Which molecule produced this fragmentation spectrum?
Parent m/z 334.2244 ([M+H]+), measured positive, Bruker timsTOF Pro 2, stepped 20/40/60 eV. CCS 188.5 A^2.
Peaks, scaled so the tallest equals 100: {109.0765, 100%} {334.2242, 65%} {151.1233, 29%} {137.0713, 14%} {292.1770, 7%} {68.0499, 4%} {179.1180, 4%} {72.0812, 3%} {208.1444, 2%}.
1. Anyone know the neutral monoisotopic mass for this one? 333.2165
2. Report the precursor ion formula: C17H28N5O2+
3. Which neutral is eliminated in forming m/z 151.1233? C8H13N3O2
4. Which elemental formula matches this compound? C17H27N5O2
5. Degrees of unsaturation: 7
6. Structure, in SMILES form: C(C)(C)n1nc(C)c(CC(=O)NC(c2nc(C)no2)C(C)C)c1C
7. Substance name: 2-[3,5-dimethyl-1-(propan-2-yl)-1H-pyrazol-4-yl]-N-[2-methyl-1-(3-methyl-1,2,4-oxadiazol-5-yl)propyl]acetamide
